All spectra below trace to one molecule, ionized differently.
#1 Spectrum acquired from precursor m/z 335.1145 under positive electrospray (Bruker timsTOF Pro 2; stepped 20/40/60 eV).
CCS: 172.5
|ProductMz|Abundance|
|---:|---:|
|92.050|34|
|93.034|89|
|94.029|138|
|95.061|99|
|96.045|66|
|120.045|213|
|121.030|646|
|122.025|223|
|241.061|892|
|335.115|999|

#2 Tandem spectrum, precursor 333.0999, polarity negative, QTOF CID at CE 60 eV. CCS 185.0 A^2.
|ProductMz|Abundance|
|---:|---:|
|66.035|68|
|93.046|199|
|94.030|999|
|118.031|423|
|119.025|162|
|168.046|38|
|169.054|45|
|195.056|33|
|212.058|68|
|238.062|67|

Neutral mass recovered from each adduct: 334.1072 from 335.1145 as [M+H]+; 334.1072 from 333.0999 as [M-H]-.
Formula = C18H14N4O3
Fragments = from the [M-H]- precursor, 119.025 C6H3N2O-, 118.031 C7H4NO-, 94.030 C5H4NO-, 93.046 C5H5N2-, 66.035 C4H4N-
Smiles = O=C(Nc1cccnc1)c1ccc(NC(=O)c2cc[nH]c(=O)c2)cc1
Name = 2-oxo-N-{4-[(pyridin-3-yl)carbamoyl]phenyl}-1,2-dihydropyridine-4-carboxamide
